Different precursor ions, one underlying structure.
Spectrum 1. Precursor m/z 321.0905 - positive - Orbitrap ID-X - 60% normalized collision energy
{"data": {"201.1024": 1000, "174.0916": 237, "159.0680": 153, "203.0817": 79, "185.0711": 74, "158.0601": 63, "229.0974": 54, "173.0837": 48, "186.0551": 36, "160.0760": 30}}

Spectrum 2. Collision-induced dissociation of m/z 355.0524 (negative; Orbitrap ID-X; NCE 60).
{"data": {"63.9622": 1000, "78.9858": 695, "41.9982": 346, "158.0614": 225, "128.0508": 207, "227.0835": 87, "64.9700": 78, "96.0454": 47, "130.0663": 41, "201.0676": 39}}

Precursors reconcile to 320.0832 from 321.0905 as [M+H]+; 320.0830 from 355.0524 as [M+Cl]-.
formula	C15H16N2O4S
fragments	from the [M+H]+ precursor, 203.0817 C11H11N2O2+; 201.1024 C12H13N2O+; 185.0711 C11H9N2O+; 159.0680 C10H9NO+; 158.0601 C10H8NO+
smiles	COc1ccc2nccc(C(=O)NC3CCS(=O)(=O)C3)c2c1
